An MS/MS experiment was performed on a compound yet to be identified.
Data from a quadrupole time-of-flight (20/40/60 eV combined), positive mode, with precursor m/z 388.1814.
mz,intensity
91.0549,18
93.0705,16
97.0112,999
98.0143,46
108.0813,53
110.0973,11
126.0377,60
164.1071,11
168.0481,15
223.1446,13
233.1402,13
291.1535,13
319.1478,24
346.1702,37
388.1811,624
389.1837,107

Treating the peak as [M+H]+ leaves a neutral of 388.1814 - 1.0073 = 387.1741 Da.
For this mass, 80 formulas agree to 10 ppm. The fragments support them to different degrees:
C16H26FN5O3S +0.2 ppm, 93%
C17H30N3O3PS -1.1 ppm, 93%
C10H27FN9O2PS +2.9 ppm, 93%
C19H25N5O2S +3.2 ppm, 93%
C11H21F4N9O2 -3.4 ppm, 93%
Both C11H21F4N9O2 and C19H25N5O2S rationalize the MS/MS pattern to the same extent, and the correct formula is C19H25N5O2S (+3.2 ppm, RDBE 10).
The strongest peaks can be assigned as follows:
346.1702 C17H24N5OS+, loss of ketene (C2H2O)
126.0377 C6H8NS+, loss of C13H18N4O2
108.0813 C7H10N+, loss of C12H16N4O2S
97.0112 C5H5S+, loss of C14H21N5O2
Substructure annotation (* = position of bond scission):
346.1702 *N(Cc1ccsc1)C1CC12CCN(C(=O)C(C)n1cncn1)CC2
108.0813 *C1CC12CCN(*)CC2
97.0112 *Cc1ccsc1
Result: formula C19H25N5O2S, SMILES CC(=O)N(Cc1ccsc1)C1CC12CCN(C(=O)C(C)n1cncn1)CC2
